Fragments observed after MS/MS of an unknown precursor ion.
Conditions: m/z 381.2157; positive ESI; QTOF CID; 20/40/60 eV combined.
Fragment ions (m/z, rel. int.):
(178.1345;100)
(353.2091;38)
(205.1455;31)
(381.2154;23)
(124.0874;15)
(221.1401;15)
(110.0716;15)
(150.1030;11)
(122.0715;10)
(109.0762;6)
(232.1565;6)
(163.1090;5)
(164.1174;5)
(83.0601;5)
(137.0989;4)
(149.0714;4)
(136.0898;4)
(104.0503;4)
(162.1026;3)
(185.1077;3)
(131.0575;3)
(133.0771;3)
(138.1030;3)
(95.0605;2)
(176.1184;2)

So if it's [M+H]+, the molecule itself is 381.2157 - 1.0073 = 380.2084 Da.
Of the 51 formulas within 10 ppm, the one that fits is C19H24N8O (+2.9 ppm, RDBE 12).
So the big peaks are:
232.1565 C12H18N5+, loss of C7H7N3O
221.1401 C11H17N4O+, loss of C8H8N4
205.1455 C11H17N4+, loss of C8H8N4O
178.1345 C10H16N3+, loss of C9H9N5O
150.1030 C8H12N3+, loss of C11H13N5O
124.0874 C6H10N3+, loss of C13H15N5O
122.0715 C6H8N3+, loss of C13H17N5O
110.0716 C5H8N3+, loss of C14H17N5O
109.0762 C6H9N2+, loss of C13H16N6O
Parts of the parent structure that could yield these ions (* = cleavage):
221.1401 *C(=O)NC1CCCN(c2cc(C)nn2C)C1
178.1345 *C1CCCN(c2cc(C)nn2C)C1
110.0716 *N(*)c1cc(C)nn1C
It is N-[1-(1,3-dimethyl-1H-pyrazol-5-yl)piperidin-3-yl]-2-(5-phenyl-2H-1,2,3,4-tetrazol-2-yl)acetamide, C19H24N8O; SMILES string Cc1cc(N2CCCC(NC(=O)Cn3nnc(-c4ccccc4)n3)C2)n(C)n1.
